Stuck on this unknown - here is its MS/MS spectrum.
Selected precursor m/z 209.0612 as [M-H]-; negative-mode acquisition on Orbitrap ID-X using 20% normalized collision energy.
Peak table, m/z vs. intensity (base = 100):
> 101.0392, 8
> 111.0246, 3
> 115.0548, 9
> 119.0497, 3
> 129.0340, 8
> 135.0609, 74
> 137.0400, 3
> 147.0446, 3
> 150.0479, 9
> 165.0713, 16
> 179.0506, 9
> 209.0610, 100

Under [M-H]-, neutral M equals 209.0612 + 1.0073 = 210.0685 Da.
5 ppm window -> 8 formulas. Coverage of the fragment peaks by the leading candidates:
C5H12FN4O2P +1.4 ppm, 80%
C14H10O2 +1.9 ppm, 22%
C11H11FO3 -3.6 ppm, 100%
C11H11FO3 explains the most fragment signal, so it is taken as the formula (-3.6 ppm, 6 rings plus double bonds).
Here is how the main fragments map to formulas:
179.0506 C10H8FO2-, loss of formaldehyde (CH2O)
165.0713 C10H10FO-, loss of carbon dioxide (CO2)
150.0479 C9H7FO-, loss of C2H3O2
135.0609 C9H8F-, loss of C2H2O3
129.0340 C9H5O-, loss of C2H5FO2
119.0497 C8H7O-, loss of C3H3FO2
115.0548 C9H7-, loss of C2H3FO3
111.0246 C6H4FO-, loss of C5H6O2
101.0392 C8H5-, loss of C3H5FO3
Bond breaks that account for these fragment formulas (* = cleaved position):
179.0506 *c1cc(C2CC2C(=O)O)ccc1F
165.0713 *C1CC1c1ccc(F)c(OC)c1
150.0479 *Oc1cc(C2CC2*)ccc1F
135.0609 *c1cc(C2CC2*)ccc1F
Correct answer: COc1cc(C2CC2C(=O)O)ccc1F with formula C11H11FO3
